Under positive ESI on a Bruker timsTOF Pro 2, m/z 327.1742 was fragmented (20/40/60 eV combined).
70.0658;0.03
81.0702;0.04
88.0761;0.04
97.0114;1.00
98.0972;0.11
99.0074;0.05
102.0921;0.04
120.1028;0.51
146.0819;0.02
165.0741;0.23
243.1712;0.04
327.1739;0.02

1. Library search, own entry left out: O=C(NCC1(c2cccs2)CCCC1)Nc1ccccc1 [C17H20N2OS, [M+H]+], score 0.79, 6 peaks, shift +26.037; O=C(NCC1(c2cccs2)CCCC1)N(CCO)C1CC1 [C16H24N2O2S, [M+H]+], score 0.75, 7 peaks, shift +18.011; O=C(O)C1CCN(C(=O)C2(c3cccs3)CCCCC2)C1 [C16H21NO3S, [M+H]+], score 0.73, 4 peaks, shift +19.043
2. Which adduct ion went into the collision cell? [M+H]+
3. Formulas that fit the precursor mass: C9H26N8OS2 (-0.5 ppm), C16H24ClFN4 (-1.3 ppm), C16H26N2O3S (+1.6 ppm), C11H27ClN6OS (+4.2 ppm), C12H22N8OS (+9.8 ppm); 38 CHNOPSFCl formulas within 10 ppm
4. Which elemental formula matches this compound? C16H26N2O3S
5. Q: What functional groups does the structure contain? alcohol, methoxy, urea, thiophene
6. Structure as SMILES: c1ccsc1C(NC(=O)N(C)CC(O)COC)C1CCCC1
